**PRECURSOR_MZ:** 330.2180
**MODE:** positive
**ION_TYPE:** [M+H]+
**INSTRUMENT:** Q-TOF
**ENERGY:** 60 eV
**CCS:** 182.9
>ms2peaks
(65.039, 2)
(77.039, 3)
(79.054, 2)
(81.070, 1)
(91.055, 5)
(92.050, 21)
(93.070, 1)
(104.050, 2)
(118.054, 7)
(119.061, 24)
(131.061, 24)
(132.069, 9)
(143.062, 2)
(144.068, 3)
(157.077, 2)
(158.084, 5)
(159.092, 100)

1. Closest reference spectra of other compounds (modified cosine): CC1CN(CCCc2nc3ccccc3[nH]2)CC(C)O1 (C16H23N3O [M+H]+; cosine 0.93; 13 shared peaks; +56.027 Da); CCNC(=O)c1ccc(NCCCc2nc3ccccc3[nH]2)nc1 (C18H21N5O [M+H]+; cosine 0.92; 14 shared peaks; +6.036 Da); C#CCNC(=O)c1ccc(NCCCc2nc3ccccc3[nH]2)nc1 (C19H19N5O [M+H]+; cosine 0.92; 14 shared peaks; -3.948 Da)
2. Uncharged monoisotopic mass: 329.2103
3. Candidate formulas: C19H27N3O2 (+1.2 ppm), C14H30F3N3S (-1.6 ppm), C9H28FN9OS (-4.4 ppm), C13H29F2N3O4 (-5.7 ppm); 20 CHNOPSFCl formulas within 10 ppm
4. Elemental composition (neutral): C19H27N3O2
5. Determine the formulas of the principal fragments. 159.092 C10H11N2+, 132.069 C8H8N2+, 131.061 C8H7N2+, 119.061 C7H7N2+, 92.050 C6H6N+
6. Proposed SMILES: C1(CCCC(=O)NC(CC)c2nc3ccccc3[nH]2)CCOCC1
